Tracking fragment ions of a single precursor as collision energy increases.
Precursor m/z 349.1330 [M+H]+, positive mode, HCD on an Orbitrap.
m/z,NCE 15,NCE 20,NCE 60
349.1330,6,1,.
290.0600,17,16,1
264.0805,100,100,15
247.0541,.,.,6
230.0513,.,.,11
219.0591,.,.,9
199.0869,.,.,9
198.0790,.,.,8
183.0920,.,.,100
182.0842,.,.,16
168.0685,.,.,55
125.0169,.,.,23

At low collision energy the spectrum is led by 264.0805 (C12H14N3O2S+); at high energy, 183.0920 (C12H11N2+) takes over.
{"fragments": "290.0600 C13H12N3O3S+, 264.0805 C12H14N3O2S+, 230.0513 C12H10N2OS+, 183.0920 C12H11N2+", "formula": "C16H20N4O3S", "class": "Pyridinesulfonamides", "smiles": "Cc1cccc(Nc2ccncc2S(=O)(=O)NC(=O)NC(C)C)c1", "name": "Torasemide"}
